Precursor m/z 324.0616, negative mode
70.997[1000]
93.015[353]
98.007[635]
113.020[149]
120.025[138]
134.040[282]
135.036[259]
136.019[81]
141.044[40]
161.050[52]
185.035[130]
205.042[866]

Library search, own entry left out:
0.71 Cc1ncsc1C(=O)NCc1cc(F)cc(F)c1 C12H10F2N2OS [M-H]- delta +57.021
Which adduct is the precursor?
[M-H]-
What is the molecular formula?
C14H13F2N3O2S
Proposed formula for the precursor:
C14H12F2N3O2S-
Structural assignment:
Cc1ncsc1C(=O)NCCNC(=O)c1ccc(F)cc1F
MS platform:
Bruker timsTOF Pro 2
Which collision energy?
40 eV
CCS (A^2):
170.8
